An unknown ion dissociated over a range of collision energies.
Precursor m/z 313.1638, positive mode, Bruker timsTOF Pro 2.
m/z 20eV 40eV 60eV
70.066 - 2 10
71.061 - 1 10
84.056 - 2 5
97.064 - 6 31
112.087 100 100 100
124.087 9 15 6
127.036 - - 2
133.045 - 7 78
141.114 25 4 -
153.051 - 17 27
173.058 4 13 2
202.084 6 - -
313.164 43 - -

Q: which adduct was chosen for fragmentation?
[M+H]+
From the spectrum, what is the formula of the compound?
C15H19F3N4
Structure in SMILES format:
c1cccc(C(C)NCc2nnc(CC)n2C)c1C(F)(F)F
